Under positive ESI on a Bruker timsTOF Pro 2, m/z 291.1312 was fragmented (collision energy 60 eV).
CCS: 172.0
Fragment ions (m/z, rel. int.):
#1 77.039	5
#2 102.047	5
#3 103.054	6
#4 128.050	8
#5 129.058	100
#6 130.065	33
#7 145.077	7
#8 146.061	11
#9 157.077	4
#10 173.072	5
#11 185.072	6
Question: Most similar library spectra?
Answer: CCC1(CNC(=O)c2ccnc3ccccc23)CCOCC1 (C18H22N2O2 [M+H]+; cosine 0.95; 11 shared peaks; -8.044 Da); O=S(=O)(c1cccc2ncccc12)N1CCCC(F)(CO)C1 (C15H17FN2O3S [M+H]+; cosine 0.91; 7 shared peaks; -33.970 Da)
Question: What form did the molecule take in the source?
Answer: [M+H]+
Question: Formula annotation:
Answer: C16H16F2N2O
Question: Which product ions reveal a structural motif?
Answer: 77.039 = phenyl
Question: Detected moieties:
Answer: amide, benzene ring, pyridine
Question: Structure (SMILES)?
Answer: c12ccccc1nccc2C(=O)NCCC1CC(F)(F)C1
Question: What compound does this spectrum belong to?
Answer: N-[2-(3,3-difluorocyclobutyl)ethyl]quinoline-4-carboxamide
